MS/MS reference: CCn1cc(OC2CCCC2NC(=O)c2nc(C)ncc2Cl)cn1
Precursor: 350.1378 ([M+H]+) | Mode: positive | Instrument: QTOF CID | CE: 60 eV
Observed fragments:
85.0402; 6 | 85.9796; 10 | 99.9952; 46 | 113.0714; 7 | 127.0061; 100 | 129.0214; 6 | 142.0295; 16 | 156.0451; 8 | 169.0527; 5 | 174.1031; 6 | 193.0533; 7 | 210.0796; 5
Ion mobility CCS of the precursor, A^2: 181.4
